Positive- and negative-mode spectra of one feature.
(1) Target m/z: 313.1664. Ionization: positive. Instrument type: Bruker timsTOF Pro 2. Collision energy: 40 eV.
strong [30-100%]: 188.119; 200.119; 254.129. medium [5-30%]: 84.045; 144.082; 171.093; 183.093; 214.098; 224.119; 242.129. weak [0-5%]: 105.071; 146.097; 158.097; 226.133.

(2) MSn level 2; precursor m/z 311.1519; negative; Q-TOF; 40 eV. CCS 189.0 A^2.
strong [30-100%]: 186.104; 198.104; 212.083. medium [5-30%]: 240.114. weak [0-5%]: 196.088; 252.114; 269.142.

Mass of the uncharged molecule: 312.1591 from 313.1664 as [M+H]+, 312.1592 from 311.1519 as [M-H]-.
1. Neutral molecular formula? C17H20N4O2
2. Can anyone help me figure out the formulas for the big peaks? from the [M-H]- precursor, 240.114 C14H14N3O-; 212.083 C12H10N3O-; 198.104 C12H12N3-; 186.104 C11H12N3-
3. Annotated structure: CC(=O)N1CC(C(=O)Nc2cc(-c3cc(C)cc(C)c3)n[nH]2)C1
